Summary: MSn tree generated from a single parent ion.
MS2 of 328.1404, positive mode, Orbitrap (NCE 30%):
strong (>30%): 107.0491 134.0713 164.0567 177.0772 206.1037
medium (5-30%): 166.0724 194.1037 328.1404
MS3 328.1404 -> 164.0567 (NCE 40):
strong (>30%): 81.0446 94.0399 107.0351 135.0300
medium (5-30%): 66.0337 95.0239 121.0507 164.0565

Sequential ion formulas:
C16H18N5O3+ -(C10H12O2)-> C6H6N5O+
Which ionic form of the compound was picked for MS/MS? [M+H]+
Molecular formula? C16H17N5O3
Canonical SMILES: CC(C)n1nccc1-c1nnc(NC(=O)COc2ccccc2)o1
